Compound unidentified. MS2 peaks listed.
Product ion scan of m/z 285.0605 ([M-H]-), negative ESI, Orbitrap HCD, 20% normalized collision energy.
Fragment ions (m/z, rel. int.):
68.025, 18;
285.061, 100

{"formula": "C11H9F3N4O2", "smiles": "c1cc(CNC(=O)c2cn[nH]n2)ccc1OC(F)(F)F"}
